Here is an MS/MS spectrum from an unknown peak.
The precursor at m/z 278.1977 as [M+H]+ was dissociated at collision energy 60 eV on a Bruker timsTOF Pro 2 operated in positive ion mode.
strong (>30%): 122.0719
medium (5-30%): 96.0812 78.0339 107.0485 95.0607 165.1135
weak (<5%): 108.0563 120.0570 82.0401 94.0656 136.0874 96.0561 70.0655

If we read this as [M+H]+, the neutral should be 278.1977 - 1.0073 = 277.1904 Da.
Within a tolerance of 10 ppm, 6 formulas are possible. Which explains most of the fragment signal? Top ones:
C14H23N5O +0.6 ppm, 100%
C11H24FN5O2 -3.5 ppm, 71%
C12H28N3O2P -5.4 ppm, 16%
Top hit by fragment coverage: C14H23N5O [+0.6 ppm, RDBE 6]
How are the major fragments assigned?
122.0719 C6H8N3+, loss of C8H16N2O
107.0485 C7H7O+, loss of C7H17N5
96.0812 C6H10N+, loss of C8H14N4O
95.0607 C5H7N2+, loss of C9H17N3O
78.0339 C5H4N+, loss of C9H20N4O
Which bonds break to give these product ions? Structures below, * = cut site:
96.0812 *CN1CCC(*)CC1
Conclusion: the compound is O=C(CN1CCC(c2ncn[nH]2)CC1)N1CCCCC1, formula C14H23N5O.
